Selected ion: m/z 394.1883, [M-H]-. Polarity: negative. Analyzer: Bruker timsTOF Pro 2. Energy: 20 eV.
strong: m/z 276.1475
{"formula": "C21H25N5O3", "smiles": "n1cc(N2CCC(NC(=O)C3CCCN3C(=O)Cc3ccccc3)C2=O)cn1C"}
